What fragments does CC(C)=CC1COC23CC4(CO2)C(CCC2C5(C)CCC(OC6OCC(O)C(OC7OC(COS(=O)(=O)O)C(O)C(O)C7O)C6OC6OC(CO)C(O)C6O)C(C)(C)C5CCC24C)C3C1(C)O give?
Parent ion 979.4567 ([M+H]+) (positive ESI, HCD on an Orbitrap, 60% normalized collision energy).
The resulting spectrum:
│ mass/charge │ Int. [%] │ Annotation │
│ 67.0539 │ 30.6 │ C5H7+ │
│ 69.0332 │ 82.3 │ C4H5O+ │
│ 73.0281 │ 34.5 │ C3H5O2+ │
│ 81.0695 │ 30.8 │ C6H9+ │
│ 85.0280 │ 100.0 │ C4H5O2+ │
│ 95.0851 │ 42.7 │ C7H11+ │
│ 97.0280 │ 93.5 │ C5H5O2+ │
│ 107.0853 │ 30.8 │ C8H11+ │
│ 115.0385 │ 31.1 │ C5H7O3+ │
│ 119.0849 │ 30.5 │  │
